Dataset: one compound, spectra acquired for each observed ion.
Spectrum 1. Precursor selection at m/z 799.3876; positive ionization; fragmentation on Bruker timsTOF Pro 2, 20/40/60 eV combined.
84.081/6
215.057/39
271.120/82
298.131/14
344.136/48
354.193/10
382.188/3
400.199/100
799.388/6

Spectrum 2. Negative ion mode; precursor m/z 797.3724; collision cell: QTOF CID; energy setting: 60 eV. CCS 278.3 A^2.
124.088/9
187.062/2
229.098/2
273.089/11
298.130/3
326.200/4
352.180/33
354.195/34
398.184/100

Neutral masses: 399.1902 from 799.3876 as [2M+H]+, 399.1898 from 797.3724 as [2M-H]-.
Composition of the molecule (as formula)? C20H25N5O4. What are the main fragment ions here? from the [2M-H]- precursor, 398.184 C20H24N5O4-; 354.195 C19H24N5O2-; 352.180 C19H22N5O2-; 273.089 C14H13N2O4-; 124.088 C6H10N3-. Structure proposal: CC(C)(C)n1cnc(C(=O)Nc2cccc(C(=O)N3CCCCC3C(=O)O)c2)n1.
